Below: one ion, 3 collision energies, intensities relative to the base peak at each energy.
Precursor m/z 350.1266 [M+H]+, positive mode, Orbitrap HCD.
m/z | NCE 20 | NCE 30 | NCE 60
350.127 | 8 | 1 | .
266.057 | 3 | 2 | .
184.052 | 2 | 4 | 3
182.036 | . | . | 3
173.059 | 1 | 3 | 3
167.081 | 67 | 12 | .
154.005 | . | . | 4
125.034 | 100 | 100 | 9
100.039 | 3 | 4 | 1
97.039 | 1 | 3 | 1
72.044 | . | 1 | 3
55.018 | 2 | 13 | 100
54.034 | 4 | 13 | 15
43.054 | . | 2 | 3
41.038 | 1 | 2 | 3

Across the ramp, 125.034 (C5H5N2O2+) is the base peak at the low end and 55.018 (C3H3O+) at the high end.
1. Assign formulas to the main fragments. 167.081 C8H11N2O2+, 125.034 C5H5N2O2+, 55.018 C3H3O+, 54.034 C3H4N+
2. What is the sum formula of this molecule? C17H20ClN3O3
3. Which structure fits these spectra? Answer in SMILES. CC1CN(C(=O)CCc2nc(C(C)C)no2)c2cccc(Cl)c2O1
